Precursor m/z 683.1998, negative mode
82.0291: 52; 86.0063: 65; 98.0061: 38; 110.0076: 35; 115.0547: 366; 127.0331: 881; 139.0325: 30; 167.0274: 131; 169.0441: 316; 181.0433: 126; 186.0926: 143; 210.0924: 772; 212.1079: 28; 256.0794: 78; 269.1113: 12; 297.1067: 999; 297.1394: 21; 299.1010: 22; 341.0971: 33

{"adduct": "[2M-H]-", "formula": "C18H18N2O3S", "fragments": "297.1067 C17H17N2OS-, 186.0926 C12H12NO-, 169.0441 C7H9N2OS-, 127.0331 C5H7N2S-, 115.0547 C9H7-", "groups": "carboxylic acid; amide; benzene ring; thiazole", "smiles": "O=C(O)c1csc(CCNC(=O)C2CC23CCc2ccccc23)n1", "name": "2-[2-({2',3'-dihydrospiro[cyclopropane-1,1'-inden]-3-yl}formamido)ethyl]-1,3-thiazole-4-carboxylic acid", "instrument": "Bruker timsTOF Pro 2", "collision_energy": "60 eV", "ccs": "245.6"}
